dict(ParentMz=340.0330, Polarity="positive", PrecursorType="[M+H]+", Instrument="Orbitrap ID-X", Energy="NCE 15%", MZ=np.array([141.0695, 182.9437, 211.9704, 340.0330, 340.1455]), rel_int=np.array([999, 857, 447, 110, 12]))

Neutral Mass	339.0259
Formula	C18H14BrNO
Smiles	O=C(NCc1cccc2ccccc12)c1ccccc1Br
